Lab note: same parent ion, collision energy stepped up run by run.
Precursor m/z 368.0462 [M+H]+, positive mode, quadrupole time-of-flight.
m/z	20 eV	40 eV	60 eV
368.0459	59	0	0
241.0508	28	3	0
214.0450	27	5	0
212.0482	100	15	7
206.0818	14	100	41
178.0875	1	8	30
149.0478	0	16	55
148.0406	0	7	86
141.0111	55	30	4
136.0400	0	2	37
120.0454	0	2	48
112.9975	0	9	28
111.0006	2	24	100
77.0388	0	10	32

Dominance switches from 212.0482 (C10H11ClNO2+) to 111.0006 (C6H4Cl+) across the collision energy range.
Assign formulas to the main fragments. 212.0482 C10H11ClNO2+; 206.0818 C11H12NO3+; 178.0875 C10H12NO2+; 149.0478 C8H7NO2+; 148.0406 C8H6NO2+; 141.0111 C7H6ClO+; 136.0400 C7H6NO2+; 120.0454 C7H6NO+. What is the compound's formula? C17H15Cl2NO4. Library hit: N-(8-chloro-3,4-dihydro-2H-1,5-benzodioxepin-7-yl)-2-(4-chlorophenoxy)acetamide. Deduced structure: c1(OCC(=O)Nc2cc3c(cc2Cl)OCCCO3)ccc(Cl)cc1.
